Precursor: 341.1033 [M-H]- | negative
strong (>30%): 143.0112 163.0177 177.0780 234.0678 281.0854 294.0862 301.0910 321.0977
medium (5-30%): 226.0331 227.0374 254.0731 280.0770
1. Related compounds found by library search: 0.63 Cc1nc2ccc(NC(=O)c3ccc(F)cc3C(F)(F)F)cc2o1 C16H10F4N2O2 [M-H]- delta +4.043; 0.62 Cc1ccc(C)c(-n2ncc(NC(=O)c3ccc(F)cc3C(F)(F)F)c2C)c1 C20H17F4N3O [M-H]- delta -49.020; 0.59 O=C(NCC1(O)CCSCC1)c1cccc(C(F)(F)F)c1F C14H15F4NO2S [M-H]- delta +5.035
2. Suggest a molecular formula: C15H14F4N4O
3. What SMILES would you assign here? O=C(c1cccc(C(F)(F)F)c1F)N1CCCCC1c1nc[nH]n1
4. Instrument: Bruker timsTOF Pro 2
5. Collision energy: 40 eV
6. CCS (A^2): 172.8
